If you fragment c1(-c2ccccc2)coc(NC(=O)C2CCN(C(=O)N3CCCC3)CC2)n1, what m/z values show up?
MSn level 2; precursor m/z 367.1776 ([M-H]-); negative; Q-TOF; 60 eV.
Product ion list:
strong (>30%): 116.050 158.048 159.056
medium (5-30%): 102.035 131.061 249.136
weak (<5%): 142.066
CCS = 204.3
